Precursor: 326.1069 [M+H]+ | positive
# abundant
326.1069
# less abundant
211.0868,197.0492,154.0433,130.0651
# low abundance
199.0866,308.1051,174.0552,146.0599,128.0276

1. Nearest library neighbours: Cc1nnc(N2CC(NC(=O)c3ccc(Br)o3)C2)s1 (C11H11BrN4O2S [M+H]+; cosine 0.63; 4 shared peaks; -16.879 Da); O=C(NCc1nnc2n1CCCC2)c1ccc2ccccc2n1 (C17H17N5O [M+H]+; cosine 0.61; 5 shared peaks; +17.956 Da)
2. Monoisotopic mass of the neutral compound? 325.0997
3. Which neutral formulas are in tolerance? C16H15N5OS (-0.3 ppm), C12H18ClF2N3O3 (-2.6 ppm), C11H15F4N5S (+3.7 ppm), C15H19NO5S (+3.8 ppm), C13H21F2NO2S2 (+4.4 ppm); 29 CHNOPSFCl formulas within 5 ppm
4. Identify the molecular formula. C16H15N5OS
5. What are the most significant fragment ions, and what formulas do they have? 211.0868 C13H11N2O+, 199.0866 C12H11N2O+, 197.0492 C7H9N4OS+, 154.0433 C6H8N3S+, 130.0651 C9H8N+
6. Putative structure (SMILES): Cc1nnc(N2CC(NC(=O)c3ccc4ccccc4n3)C2)s1
7. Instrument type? Orbitrap ID-X
8. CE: 20% (normalized)
